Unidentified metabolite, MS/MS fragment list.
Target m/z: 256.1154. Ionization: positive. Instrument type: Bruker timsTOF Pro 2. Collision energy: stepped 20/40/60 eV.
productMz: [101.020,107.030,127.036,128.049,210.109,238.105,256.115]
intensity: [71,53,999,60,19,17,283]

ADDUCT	[M+H]+
FORMULA	C13H15F2NO2
SMILES	O=C(O)C1CCCN(Cc2ccc(F)cc2F)C1
NAME	1-[(2,4-difluorophenyl)methyl]piperidine-3-carboxylic acid
